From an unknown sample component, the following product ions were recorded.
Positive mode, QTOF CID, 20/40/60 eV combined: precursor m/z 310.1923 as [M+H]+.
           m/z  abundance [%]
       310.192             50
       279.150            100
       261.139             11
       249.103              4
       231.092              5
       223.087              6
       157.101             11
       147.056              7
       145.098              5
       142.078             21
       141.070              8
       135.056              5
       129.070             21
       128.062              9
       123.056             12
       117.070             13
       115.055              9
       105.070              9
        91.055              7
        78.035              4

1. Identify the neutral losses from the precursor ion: CH5N (methylamine) to 279.150
2. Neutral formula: C19H23N3O
3. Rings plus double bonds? 10
4. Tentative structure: c1ccc2c(c1)CCN(c1ncccc1C(=O)NC)CC2(C)C
